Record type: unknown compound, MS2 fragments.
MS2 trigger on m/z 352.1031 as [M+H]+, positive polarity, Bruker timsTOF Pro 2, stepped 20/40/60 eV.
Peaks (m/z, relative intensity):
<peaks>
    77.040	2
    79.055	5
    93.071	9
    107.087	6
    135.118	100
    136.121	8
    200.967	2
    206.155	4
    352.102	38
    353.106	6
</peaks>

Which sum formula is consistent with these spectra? C16H22BrN3O. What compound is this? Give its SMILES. n1(CCC(=O)NC2C3CC4CC(C3)CC2C4)cc(Br)cn1.
